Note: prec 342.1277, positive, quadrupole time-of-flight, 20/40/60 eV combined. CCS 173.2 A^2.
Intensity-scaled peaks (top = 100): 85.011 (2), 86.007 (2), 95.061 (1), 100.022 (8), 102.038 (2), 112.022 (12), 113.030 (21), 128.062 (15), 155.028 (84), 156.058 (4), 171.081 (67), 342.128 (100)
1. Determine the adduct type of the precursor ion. [M+H]+
2. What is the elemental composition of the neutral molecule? C18H19N3O2S
3. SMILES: COc1ccc2cc(CNC(=O)NCc3scnc3C)ccc2c1
